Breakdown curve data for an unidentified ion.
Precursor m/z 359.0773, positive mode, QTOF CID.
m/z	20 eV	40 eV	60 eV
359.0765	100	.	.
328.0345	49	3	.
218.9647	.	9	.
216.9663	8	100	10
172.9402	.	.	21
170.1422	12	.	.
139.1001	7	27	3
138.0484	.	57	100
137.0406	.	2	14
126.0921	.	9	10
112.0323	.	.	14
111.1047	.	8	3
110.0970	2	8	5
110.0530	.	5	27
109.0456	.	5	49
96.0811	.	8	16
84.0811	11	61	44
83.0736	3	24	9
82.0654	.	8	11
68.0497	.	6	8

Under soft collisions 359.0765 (C15H21BrFN2O2+) leads; under hard collisions 138.0484 (C8H7FO+) leads.
{"adduct": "[M+H]+", "formula": "C15H20BrFN2O2", "smiles": "CNC1CCCN(C(=O)C(C)Oc2ccc(F)cc2Br)C1"}
